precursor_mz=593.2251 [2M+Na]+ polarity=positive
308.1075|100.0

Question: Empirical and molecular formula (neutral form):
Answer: C14H17F2NO3
Question: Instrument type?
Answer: Bruker timsTOF Pro 2
Question: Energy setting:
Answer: 40 eV
Question: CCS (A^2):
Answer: 225.8
